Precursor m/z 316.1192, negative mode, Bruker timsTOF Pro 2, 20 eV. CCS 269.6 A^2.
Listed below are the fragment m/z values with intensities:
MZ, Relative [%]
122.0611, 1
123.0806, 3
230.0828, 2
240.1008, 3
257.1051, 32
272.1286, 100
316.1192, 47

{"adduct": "[M-H]-", "formula": "C17H19NO5", "fragments": "272.1286 C16H18NO3-, 257.1051 C15H15NO3-, 123.0806 C8H11O-", "smiles": "c1c(C(C)C)oc(C)c1C(=O)Nc1ccc(C(=O)O)cc1OC"}
